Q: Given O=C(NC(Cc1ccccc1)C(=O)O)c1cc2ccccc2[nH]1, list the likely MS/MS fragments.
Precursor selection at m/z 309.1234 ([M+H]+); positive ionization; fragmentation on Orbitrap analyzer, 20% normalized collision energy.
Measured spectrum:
144.0443 100 C9H6NO+
120.0807 58 C8H10N+
263.1176 9 C17H15N2O+
220.1121 6
